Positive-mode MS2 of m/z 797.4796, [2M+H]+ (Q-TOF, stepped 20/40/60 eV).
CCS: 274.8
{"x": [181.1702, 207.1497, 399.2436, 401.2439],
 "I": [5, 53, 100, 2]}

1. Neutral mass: 398.2352
2. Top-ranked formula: C19H34N4O3S
3. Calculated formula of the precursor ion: C38H69N8O6S2+
4. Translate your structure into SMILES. CC(C)CCn1ncc(C(=O)NCC2CCN(S(C)(=O)=O)CC2)c1C(C)C
